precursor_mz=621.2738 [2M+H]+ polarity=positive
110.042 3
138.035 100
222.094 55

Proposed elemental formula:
C15H19FN2O4
Main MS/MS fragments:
138.035 C7H5FNO+
Structure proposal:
CC(C)CC(=O)Nc1ccc(C(=O)NC(C)C(=O)O)cc1F
Which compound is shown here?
(2S)-2-{[3-fluoro-4-(3-methylbutanamido)phenyl]formamido}propanoic acid
MS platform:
Bruker timsTOF Pro 2
Which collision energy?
60 eV
Collision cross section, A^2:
243.8
